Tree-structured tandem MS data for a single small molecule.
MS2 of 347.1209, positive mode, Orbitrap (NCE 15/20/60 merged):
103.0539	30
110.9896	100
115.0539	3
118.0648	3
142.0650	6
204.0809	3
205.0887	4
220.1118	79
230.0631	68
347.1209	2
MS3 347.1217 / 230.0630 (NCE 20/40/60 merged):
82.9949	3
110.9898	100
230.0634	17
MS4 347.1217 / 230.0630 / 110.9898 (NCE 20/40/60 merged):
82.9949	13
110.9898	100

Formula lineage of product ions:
C21H19N2OS+, minus C8H7N gives C13H12NOS+, minus C8H9N gives C5H3OS+
PRECURSOR_TYPE: [M+H]+. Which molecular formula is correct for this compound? C21H18N2OS. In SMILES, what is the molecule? O=C(NCC(c1ccccc1)c1c[nH]c2ccccc12)c1cccs1.
